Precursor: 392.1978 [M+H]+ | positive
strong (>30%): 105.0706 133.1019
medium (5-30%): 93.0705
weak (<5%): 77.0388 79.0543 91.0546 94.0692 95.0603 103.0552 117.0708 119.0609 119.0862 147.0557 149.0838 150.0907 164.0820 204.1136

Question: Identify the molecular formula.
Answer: C23H25N3O3
Question: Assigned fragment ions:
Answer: 133.1019 C10H13+, 93.0705 C7H9+, 91.0546 C7H7+, 79.0543 C6H7+, 77.0388 C6H5+
Question: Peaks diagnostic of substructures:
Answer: 77.0388 = phenyl
Question: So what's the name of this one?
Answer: N-{4-[(5-cyclopropyl-1,2,4-oxadiazol-3-yl)methoxy]phenyl}-2-methyl-2-(4-methylphenyl)propanamide
Question: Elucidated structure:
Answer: c1cc(NC(=O)C(C)(C)c2ccc(C)cc2)ccc1OCc1noc(C2CC2)n1
Question: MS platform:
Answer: Bruker timsTOF Pro 2
Question: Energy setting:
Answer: 60 eV
Question: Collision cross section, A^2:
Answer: 208.4
